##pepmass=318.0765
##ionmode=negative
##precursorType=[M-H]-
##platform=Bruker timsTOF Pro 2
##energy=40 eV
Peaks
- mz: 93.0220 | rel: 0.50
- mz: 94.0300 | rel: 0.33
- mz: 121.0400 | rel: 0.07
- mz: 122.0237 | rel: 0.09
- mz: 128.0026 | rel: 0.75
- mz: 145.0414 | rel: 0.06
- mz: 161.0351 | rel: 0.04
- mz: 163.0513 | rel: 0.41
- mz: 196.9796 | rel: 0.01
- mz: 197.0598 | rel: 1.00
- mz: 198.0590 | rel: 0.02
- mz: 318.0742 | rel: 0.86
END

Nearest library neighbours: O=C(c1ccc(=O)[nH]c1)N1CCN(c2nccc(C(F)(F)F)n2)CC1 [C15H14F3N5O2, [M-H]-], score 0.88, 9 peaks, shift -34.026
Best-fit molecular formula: C14H14ClN5O2
Precursor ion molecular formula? C14H13ClN5O2-
Fragment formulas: 197.0598 C8H10ClN4-; 163.0513 C8H7N2O2-; 161.0351 C8H5N2O2-; 145.0414 C8H5N2O-; 128.0026 C4H3ClN3-; 121.0400 C6H5N2O-; 94.0300 C5H4NO-
Identify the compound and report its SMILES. O=C(c1ccc(=O)[nH]c1)N1CCN(c2ncc(Cl)cn2)CC1
Exam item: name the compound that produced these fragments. 5-[4-(5-chloropyrimidin-2-yl)piperazine-1-carbonyl]-1,2-dihydropyridin-2-one
